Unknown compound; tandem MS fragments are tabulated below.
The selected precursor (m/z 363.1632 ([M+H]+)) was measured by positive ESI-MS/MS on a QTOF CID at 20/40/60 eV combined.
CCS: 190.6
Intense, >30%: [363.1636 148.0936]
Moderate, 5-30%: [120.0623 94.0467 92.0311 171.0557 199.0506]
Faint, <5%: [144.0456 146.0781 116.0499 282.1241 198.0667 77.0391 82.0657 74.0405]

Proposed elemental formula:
C18H20F2N4O2
Give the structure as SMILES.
O=C(NC1CCN(CC(F)F)CC1)c1cnc(Oc2ccccc2)cn1
Any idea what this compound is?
N-[1-(2,2-difluoroethyl)piperidin-4-yl]-5-phenoxypyrazine-2-carboxamide
